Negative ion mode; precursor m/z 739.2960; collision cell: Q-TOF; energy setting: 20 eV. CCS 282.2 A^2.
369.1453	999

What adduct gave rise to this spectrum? [2M-H]-. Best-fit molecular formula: C20H22N2O5.
